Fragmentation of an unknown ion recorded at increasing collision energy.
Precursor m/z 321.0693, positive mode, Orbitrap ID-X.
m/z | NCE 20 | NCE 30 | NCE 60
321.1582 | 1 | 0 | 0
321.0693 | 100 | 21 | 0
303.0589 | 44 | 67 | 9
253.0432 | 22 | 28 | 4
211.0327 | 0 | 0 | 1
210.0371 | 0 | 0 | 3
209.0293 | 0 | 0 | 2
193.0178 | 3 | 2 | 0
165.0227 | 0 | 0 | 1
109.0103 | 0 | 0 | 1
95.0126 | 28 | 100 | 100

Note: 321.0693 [C18H13N2O2S+] is the top peak at low CE, replaced by 95.0126 [C5H3O2+] once the energy is high.
adduct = [M+H]+
fragments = 303.0589 C18H11N2OS+, 253.0432 C14H9N2OS+, 95.0126 C5H3O2+
formula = C18H12N2O2S
smiles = O=C(Nc1ccccc1-c1nc2ccccc2s1)c1ccco1
name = N-[2-(1,3-benzothiazol-2-yl)phenyl]furan-2-carboxamide
